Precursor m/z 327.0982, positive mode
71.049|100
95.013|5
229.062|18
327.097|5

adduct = [M+H]+
neutral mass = 326.0903
formula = C17H14N2O5
smiles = O=C(Oc1cccc(-c2noc(C3CCCO3)n2)c1)c1ccoc1
name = 3-[5-(oxolan-2-yl)-1,2,4-oxadiazol-3-yl]phenyl furan-3-carboxylate
instrument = Bruker timsTOF Pro 2
collision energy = 20 eV
ccs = 179.0
